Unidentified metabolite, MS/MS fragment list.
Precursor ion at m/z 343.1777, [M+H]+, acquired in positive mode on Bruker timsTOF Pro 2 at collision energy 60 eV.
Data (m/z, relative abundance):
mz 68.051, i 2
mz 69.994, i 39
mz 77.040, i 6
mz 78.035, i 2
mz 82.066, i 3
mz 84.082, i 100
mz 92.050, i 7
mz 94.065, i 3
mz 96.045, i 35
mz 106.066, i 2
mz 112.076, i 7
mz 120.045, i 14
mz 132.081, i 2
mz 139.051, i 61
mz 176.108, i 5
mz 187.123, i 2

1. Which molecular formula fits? C18H22N4O3
2. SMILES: c1(NC(=O)N2CCCC(C(=O)Nc3ccccc3)C2)nc(C)c(C)o1
